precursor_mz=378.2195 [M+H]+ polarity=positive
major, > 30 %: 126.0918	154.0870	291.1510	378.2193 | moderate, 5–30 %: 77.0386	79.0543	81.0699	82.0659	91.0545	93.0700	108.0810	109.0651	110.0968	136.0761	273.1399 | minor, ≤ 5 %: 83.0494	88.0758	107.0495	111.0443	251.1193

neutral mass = 377.2115
formula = C20H28FN3O3
diagnostic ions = 91.0545 = benzyl/tropylium, 77.0386 = phenyl
groups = alcohol; tertiary amine; urea; benzene ring; morpholine; pyrrolidine; aryl fluoride
smiles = C1CC2CCC(O)C2N1C(=O)NCC(c1ccc(F)cc1)N1CCOCC1
instrument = Bruker timsTOF Pro 2
collision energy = stepped 20/40/60 eV
ccs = 191.0
